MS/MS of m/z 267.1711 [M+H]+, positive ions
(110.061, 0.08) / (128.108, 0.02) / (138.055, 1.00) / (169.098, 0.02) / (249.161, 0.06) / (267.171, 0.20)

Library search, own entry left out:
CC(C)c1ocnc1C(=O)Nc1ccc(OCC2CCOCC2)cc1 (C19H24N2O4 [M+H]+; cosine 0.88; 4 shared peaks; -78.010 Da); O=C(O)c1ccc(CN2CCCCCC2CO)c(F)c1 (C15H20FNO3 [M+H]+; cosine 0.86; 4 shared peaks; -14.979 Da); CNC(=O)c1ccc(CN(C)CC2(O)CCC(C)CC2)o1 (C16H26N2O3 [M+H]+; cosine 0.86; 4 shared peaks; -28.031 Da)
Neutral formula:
C14H22N2O3
Ion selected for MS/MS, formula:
C14H23N2O3+
Observed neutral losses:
H2O (water) to 249.161
Q: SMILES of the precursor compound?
O=C(NC)c1ccc(CN(C)C2CCCCC2O)o1
Identity:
5-{[(2-hydroxycyclohexyl)(methyl)amino]methyl}-N-methylfuran-2-carboxamide
MS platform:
Bruker timsTOF Pro 2
Collision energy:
20 eV
CCS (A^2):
158.3
